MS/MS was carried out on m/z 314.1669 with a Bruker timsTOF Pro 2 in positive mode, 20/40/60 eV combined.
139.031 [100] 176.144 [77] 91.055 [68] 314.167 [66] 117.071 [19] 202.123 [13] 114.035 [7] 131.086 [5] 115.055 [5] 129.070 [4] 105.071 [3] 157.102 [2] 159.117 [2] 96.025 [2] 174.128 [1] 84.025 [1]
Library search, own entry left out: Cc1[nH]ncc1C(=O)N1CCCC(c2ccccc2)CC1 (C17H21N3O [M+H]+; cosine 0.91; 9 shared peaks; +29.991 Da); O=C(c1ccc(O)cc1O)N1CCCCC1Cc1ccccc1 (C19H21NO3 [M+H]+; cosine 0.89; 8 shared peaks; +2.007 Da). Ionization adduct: [M+H]+. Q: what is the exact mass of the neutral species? 313.1590. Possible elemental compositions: C10H22ClF2N7 (+0.9 ppm), C18H20FN3O (+1.9 ppm), C8H18F3N9O (+3.1 ppm); 27 CHNOPSFCl formulas within 10 ppm. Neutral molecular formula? C18H20FN3O. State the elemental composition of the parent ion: C18H21FN3O+. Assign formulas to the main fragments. 202.123 C13H16NO+; 139.031 C6H4FN2O+; 129.070 C10H9+. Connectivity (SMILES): O=C(Nc1ccncc1F)N1CCC(Cc2ccccc2)CC1. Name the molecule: 4-benzyl-N-(3-fluoropyridin-4-yl)piperidine-1-carboxamide.
